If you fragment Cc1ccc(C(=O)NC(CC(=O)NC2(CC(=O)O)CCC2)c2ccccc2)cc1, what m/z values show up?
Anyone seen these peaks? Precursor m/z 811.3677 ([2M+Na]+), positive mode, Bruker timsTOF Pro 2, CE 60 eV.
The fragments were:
417.1790   100 (C23H26N2NaO4+), 306.1099   14 (C17H17NNaO3+), 152.0677   4 (C6H11NNaO2+), 305.1253   4 (C17H18N2NaO2+)
CCS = 286.5
